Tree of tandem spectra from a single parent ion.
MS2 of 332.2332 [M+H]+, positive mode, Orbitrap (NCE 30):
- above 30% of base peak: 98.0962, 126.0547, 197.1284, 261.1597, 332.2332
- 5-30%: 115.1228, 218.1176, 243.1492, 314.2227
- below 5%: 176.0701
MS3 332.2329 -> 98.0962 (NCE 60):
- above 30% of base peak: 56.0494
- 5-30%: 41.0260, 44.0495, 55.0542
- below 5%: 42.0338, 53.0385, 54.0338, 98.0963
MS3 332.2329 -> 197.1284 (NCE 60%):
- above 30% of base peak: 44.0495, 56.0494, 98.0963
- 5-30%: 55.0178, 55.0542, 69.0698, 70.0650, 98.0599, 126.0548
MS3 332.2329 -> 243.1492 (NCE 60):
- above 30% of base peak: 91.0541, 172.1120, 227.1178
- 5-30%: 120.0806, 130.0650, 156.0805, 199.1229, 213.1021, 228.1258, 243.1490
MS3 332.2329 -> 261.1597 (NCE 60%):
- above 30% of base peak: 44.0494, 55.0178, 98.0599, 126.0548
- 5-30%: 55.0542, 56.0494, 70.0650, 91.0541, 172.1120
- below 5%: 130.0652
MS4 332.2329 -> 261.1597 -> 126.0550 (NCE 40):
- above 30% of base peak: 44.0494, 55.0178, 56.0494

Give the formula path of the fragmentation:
C19H30N3O2+ -(C13H18N2O2)-> C6H12N+
C19H30N3O2+ -(C9H13N)-> C10H17N2O2+
C19H30N3O2+ -(C4H11NO)-> C15H19N2O+
C19H30N3O2+ -(C4H9N)-> C15H21N2O2+ -(C9H13N)-> C6H8NO2+
formula	C19H29N3O2
smiles	CC(C)c1ccc(NC(=O)CCC(=O)NCCN2CCCC2)cc1
